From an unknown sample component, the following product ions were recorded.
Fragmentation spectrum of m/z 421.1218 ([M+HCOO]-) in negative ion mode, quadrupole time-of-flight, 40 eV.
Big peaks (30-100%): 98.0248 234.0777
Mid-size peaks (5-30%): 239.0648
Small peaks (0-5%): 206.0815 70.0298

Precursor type [M+HCOO]-; M(neutral) = 421.1218 - 44.9982 = 376.1236 Da.
formula_candidates=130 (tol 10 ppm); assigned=C19H18F2N2O4; error=+0.4 ppm; rdbe=11
Which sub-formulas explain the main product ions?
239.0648 C11H9F2N2O2-, loss of C9H10O4
234.0777 C12H12NO4-, loss of C8H7F2NO2
206.0815 C11H12NO3-, loss of C9H7F2NO3
98.0248 C4H4NO2-, loss of C16H15F2NO4
70.0298 C3H4NO-, loss of C17H15F2NO5
Matched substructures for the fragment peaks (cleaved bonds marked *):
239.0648 *NC(=O)C1CC(=O)N(c2cc(F)cc(F)c2)C1
234.0777 *C(=O)CC(*)C(=O)NCc1ccc(O)c(OC)c1
Final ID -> COc1cc(CNC(=O)C2CC(=O)N(c3cc(F)cc(F)c3)C2)ccc1O | C19H18F2N2O4
